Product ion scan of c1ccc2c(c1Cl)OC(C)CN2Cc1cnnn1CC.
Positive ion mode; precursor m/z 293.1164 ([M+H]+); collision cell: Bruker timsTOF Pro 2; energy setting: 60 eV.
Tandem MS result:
tall (>30%): 99.0001 [C5H4Cl+] / 126.9949 [C6H4ClO+] / 154.0057 [C7H5ClNO+] / 168.0216 [C8H7ClNO+]
medium (5-30%): 70.0406 [C2H4N3+] / 118.0289 [C7H4NO+] / 141.0109 [C7H6ClO+] / 146.0602 [C9H8NO+] / 160.0759 [C10H10NO+] / 180.0213 [C9H7ClNO+] / 181.0285 / 196.0526 [C10H11ClNO+]
